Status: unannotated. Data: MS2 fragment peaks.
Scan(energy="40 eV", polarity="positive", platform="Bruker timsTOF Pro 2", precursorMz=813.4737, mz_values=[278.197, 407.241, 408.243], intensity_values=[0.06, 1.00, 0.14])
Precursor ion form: [2M+H]+
Best-fit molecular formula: C19H30N6O4
Can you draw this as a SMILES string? O(C)C(=O)N(C)CC(=O)N1CCN(C2CCCN(c3cc(C)nn3C)C2=O)CC1
